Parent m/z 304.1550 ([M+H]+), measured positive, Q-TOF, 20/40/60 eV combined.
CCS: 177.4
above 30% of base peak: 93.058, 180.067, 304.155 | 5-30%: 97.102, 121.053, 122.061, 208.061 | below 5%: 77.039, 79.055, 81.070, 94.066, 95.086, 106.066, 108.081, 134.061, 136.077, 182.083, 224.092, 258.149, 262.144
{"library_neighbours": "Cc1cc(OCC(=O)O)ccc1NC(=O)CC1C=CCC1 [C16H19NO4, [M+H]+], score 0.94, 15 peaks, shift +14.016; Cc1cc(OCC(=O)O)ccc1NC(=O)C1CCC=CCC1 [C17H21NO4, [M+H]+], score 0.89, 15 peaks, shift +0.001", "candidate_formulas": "C8H23FN5O4P (+1.8 ppm), C17H21NO4 (+2.2 ppm), C18H22FNS (+6.7 ppm); 23 CHNOPSFCl formulas within 10 ppm", "formula": "C17H21NO4", "fragments": "262.144 C15H20NO3+, 208.061 C10H10NO4+, 180.067 C9H10NO3+, 122.061 C7H8NO+, 121.053 C7H7NO+, 97.102 C7H13+, 93.058 C6H7N+, 81.070 C6H9+", "smiles": "Cc1cc(OCC(=O)O)ccc1NC(=O)CC1=CCCCC1", "name": "2-{4-[2-(cyclohex-1-en-1-yl)acetamido]-3-methylphenoxy}acetic acid"}
